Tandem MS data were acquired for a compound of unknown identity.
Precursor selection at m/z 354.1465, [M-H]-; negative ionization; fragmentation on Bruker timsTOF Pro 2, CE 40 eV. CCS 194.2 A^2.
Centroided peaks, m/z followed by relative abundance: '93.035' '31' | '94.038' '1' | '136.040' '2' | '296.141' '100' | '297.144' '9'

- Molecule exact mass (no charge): 355.1532
- Best-matching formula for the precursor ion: C19H20N3O4-
- Fragment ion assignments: 296.141 C17H18N3O2-; 93.035 C6H5O-
- Which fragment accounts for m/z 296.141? C17H18N3O2-
- Which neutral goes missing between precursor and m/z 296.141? C2H2O2
- Give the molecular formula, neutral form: C19H21N3O4
- RDBE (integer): 11
- What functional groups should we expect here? carboxylic acid; amide; benzene ring; pyridine; piperidine
- Any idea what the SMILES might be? C1CN(c2ccccn2)CCC1NC(=O)c1ccc(OCC(=O)O)cc1
